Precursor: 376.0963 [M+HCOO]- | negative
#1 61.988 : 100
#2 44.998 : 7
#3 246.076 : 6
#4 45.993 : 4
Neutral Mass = 331.0975
Formula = C18H18ClNO3
Fragments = 44.998 CHO2-
Smiles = Cc1ccc(C(C)NC(=O)COC(=O)c2cccc(Cl)c2)cc1
Instrument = Orbitrap ID-X
Collision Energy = NCE 15/20/60 merged
